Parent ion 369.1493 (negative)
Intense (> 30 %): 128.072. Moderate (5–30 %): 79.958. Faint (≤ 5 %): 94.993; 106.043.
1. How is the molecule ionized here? [M-H]-
2. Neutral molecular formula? C17H26N2O5S
3. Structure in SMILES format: CC(C)Oc1ccc(CCNS(=O)(=O)N2CCC(C(=O)O)CC2)cc1
4. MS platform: Bruker timsTOF Pro 2
5. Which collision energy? 60 eV
6. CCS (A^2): 182.4
